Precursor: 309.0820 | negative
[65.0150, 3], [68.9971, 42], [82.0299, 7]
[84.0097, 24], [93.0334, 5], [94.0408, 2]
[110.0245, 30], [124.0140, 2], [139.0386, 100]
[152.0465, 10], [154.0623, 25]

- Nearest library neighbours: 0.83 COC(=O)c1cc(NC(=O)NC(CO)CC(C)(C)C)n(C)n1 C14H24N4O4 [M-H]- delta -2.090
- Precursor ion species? [M-H]-
- Candidate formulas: C16H20ClO2P (+1.1 ppm), C10H13F3N4O4 (+1.2 ppm), C7H14F4N4O5 (-2.4 ppm), C10H16F2N4O3S (-5.9 ppm), C16H11FN4O2 (+8.6 ppm); 58 CHNOPSFCl formulas within 10 ppm
- Suggest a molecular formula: C10H13F3N4O4
- Annotate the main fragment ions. 154.0623 C6H8N3O2-, 152.0465 C6H6N3O2-, 110.0245 C5H4NO2-, 68.9971 C3HO2-
- Structure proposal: COC(=O)c1cc(NC(=O)NCC(O)C(F)(F)F)n(C)n1
- Structure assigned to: methyl 1-methyl-5-{[(3,3,3-trifluoro-2-hydroxypropyl)carbamoyl]amino}-1H-pyrazole-3-carboxylate
- Which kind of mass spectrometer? Bruker timsTOF Pro 2
- CE: 60 eV
- Collision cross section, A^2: 166.0
